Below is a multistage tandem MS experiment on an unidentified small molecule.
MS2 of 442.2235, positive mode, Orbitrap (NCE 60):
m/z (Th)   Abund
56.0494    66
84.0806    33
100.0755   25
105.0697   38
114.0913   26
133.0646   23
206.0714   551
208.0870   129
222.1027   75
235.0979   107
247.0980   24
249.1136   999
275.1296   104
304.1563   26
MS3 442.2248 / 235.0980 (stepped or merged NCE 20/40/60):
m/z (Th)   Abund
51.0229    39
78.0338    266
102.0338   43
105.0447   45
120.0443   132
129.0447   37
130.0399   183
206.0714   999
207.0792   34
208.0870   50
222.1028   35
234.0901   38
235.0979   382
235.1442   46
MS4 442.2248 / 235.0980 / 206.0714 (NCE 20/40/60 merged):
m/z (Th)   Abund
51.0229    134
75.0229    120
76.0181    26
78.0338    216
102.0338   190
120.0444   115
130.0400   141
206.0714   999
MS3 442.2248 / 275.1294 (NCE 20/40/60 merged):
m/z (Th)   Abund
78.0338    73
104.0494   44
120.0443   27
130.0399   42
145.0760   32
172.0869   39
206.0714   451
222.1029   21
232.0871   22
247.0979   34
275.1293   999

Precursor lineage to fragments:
C26H28N5O2+, minus C12H17NO2 gives C14H11N4+, minus CH3N gives C13H8N3+
C26H28N5O2+, minus C9H13NO2 gives C17H15N4+
ADDUCT	[M+H]+
FORMULA	C26H27N5O2
SMILES	OC(COc1ccccc1)CN1CCN(c2nc(-c3cccnc3)nc3ccccc23)CC1
